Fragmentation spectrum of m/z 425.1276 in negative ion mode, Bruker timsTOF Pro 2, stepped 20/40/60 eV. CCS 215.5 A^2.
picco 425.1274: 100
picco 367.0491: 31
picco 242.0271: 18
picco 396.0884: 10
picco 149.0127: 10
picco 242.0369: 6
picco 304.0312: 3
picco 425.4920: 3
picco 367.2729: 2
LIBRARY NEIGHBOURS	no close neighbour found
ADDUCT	[M-H]-
NEUTRAL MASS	426.1346
FORMULA	C23H23ClN2O4
FRAGMENTS	396.0884 C21H17ClN2O4-, 367.0491 C19H12ClN2O4-
NAME	1-[(2-chlorophenyl)methyl]-N-(2,5-diethoxyphenyl)-6-oxo-1,6-dihydropyridine-3-carboxamide
SMILES	CCOc1ccc(OCC)c(NC(=O)c2ccc(=O)n(Cc3ccccc3Cl)c2)c1
